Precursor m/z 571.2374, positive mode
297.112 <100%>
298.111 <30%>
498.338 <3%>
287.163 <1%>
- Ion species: [2M+Na]+
- Anyone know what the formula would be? C14H15FN4O
- State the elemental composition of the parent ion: C28H30F2N8NaO2+
- Peak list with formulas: 297.112 C14H15FN4NaO+
- Which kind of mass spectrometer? Bruker timsTOF Pro 2
- Collision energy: 20 eV
- CCS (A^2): 231.2
